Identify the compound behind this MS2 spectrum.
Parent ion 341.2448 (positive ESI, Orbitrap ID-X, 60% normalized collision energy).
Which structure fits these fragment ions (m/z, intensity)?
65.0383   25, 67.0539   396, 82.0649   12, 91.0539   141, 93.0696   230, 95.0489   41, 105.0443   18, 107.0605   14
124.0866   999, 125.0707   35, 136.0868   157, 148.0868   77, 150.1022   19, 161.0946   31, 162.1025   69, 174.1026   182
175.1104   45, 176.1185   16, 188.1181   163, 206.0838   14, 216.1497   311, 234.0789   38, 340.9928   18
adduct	[M+H]+
neutral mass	340.2375
precursor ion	C19H29N6+
fragments	216.1497 C13H18N3+; 124.0866 C6H10N3+; 67.0539 C5H7+
formula	C19H28N6
rdbe	9
groups	piperidine, pyrrolidine, pyrimidine
smiles	Cc1cc(C)nc(N2C3CCC2CC(n2cc(C(C)(C)C)nn2)C3)n1
